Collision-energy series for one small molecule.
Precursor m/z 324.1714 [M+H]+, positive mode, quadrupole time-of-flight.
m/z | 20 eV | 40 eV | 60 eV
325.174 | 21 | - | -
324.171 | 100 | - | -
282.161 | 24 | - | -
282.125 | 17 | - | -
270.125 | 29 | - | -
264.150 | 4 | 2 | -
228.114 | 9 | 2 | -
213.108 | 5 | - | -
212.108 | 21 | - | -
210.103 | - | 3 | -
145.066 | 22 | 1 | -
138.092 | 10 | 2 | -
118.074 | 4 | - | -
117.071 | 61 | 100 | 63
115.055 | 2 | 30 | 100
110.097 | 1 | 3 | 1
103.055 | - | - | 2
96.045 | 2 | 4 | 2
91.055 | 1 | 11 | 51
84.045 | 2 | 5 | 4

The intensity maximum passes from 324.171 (C19H22N3O2+) at low energy to 115.055 (C9H7+) at high energy.
Give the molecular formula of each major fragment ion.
282.161 C17H20N3O+, 282.125 C16H16N3O2+, 270.125 C15H16N3O2+, 212.108 C14H14NO+, 138.092 C8H12NO+, 117.071 C9H9+, 115.055 C9H7+, 91.055 C7H7+
Proposed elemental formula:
C19H21N3O2
Structure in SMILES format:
O=C1CC(c2noc(C3(c4ccccc4)CC3)n2)CN1CC1CC1
